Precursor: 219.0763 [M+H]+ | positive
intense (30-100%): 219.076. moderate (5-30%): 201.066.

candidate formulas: C11H10N2O3 (-0.5 ppm), C7H14F3O2P (+3.1 ppm), C6H13F3N2OS (-4.8 ppm); 6 CHNOPSFCl formulas within 5 ppm
formula: C11H10N2O3
fragments: 201.066 C11H9N2O2+
smiles: c1c(C(=O)O)[nH]n(-c2ccc(C)cc2)c1=O
name: 1-(4-methylphenyl)-5-oxo-2,5-dihydro-1H-pyrazole-3-carboxylic acid
instrument: Orbitrap ID-X
collision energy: NCE 20
